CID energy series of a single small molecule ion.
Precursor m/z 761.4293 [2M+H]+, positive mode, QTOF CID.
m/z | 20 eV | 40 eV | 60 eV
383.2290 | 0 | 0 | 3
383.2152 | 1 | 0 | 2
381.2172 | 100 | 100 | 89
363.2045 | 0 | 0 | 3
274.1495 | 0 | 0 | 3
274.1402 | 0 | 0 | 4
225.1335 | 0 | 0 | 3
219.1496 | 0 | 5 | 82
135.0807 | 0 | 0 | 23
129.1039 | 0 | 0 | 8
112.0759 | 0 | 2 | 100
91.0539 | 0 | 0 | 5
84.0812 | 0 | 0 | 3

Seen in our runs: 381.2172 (C23H29N2O3+) tops the low-energy scan, 112.0759 (C6H10NO+) tops the high-energy scan.
Suggest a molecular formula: C23H28N2O3
Q: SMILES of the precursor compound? c1(CNC(=O)C2CCN(C(=O)Cc3ccc(OCC)cc3)CC2)ccccc1
